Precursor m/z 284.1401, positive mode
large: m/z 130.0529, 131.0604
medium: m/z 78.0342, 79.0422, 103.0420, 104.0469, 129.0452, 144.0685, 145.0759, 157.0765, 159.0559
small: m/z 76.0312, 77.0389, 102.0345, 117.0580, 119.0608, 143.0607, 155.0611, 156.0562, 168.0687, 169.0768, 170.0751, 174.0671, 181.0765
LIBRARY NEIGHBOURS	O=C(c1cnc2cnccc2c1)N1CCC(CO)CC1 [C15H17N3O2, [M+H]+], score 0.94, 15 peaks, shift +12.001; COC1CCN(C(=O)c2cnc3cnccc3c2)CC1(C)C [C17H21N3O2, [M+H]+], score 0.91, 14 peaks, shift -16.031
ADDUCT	[M+H]+
FORMULA	C16H17N3O2
FRAGMENTS	131.0604 C8H7N2+, 130.0529 C8H6N2+, 129.0452 C8H5N2+, 103.0420 C7H5N+, 79.0422 C5H5N+
GROUPS	amide; pyridine
SMILES	O=C(c1cnc2cnccc2c1)N1CCOCC2(CC2)C1
INSTRUMENT	Bruker timsTOF Pro 2
COLLISION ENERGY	60 eV
CCS	173.2
